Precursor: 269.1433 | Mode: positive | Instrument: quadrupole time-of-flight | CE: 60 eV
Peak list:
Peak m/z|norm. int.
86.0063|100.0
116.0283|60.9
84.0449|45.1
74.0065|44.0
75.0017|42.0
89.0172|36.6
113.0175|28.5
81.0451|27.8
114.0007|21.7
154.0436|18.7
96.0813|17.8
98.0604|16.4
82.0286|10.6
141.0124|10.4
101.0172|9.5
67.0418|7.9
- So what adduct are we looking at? [M+H]+
- exact_mass_neutral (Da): 268.1358
- Which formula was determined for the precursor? C12H21N4OS+
- Major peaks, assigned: 154.0436 C6H8N3S+; 116.0283 C3H6N3S+; 113.0175 C4H5N2S+; 98.0604 C5H8NO+; 96.0813 C6H10N+; 84.0449 C4H6NO+; 82.0286 C4H4NO+; 81.0451 C4H5N2+
- Composition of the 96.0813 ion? C6H10N+
- Which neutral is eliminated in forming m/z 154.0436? C6H13NO
- Deduce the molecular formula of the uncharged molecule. C12H20N4OS
- DBE: 5
- Does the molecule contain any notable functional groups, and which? lactam, aniline nitrogen
- Connectivity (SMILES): c1(NC2CCC(=O)NC2C(C)(C)C)nc(C)ns1
